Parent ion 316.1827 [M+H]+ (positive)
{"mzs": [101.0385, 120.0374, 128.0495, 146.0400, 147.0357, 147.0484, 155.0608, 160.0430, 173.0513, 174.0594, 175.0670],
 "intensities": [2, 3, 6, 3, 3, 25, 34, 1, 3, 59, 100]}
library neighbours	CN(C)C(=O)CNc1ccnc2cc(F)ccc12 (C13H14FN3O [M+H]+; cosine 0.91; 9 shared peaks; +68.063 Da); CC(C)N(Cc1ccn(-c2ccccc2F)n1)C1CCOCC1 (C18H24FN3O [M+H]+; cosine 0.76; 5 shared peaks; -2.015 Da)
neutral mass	315.1747
candidate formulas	C18H22FN3O (+2.3 ppm), C13H28F2NO3P (-6.5 ppm), C14H28ClF2NO2 (-7.1 ppm); 23 CHNOPSFCl formulas within 10 ppm
formula	C18H22FN3O
precursor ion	C18H23FN3O+
fragments	175.0670 C10H8FN2+, 174.0594 C10H7FN2+, 155.0608 C10H7N2+, 147.0484 C9H6FN+, 128.0495 C9H6N+
smiles	CN(C(=O)CNc1ccnc2cc(F)ccc12)C1CCCCC1
name	N-cyclohexyl-2-[(7-fluoroquinolin-4-yl)amino]-N-methylacetamide
instrument	Bruker timsTOF Pro 2
collision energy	60 eV
ccs	181.4
